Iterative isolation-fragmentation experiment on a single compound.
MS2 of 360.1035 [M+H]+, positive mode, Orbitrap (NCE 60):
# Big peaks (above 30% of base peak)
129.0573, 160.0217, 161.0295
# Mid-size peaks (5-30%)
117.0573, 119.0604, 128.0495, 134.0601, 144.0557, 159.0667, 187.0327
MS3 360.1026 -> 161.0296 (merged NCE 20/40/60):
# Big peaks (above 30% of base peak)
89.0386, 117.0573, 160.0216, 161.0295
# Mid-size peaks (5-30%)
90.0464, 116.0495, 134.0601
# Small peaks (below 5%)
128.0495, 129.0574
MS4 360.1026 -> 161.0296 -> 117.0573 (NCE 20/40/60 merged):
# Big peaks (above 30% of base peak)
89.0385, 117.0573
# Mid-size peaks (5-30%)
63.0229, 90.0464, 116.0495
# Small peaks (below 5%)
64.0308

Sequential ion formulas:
C18H14N7S+ -(C9H7N6)-> C9H7NS+ -(CS)-> C8H7N+
{"formula": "C18H13N7S", "smiles": "Cn1cc(-c2ccc3nnc(Sc4ccc5ncccc5c4)n3n2)cn1"}
